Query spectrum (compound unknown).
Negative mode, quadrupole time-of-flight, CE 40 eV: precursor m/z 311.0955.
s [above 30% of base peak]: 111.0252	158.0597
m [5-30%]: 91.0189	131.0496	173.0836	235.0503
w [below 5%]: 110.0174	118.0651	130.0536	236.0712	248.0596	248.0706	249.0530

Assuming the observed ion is [M-H]-, M is 311.0955 + 1.0073 = 312.1028 Da.
Formula: C16H13FN4O2, +1.7 ppm, RDBE 12 (one of 50 candidates at 10 ppm).
Can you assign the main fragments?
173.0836 C9H9N4-, loss of C7H3FO2
111.0252 C6H4FO-, loss of C10H8N4O
91.0189 C6H3O-, loss of C10H9FN4O
Confirmed: Cn1cnc(-c2ccc(NC(=O)c3ccc(O)cc3F)cc2)n1 (C16H13FN4O2).
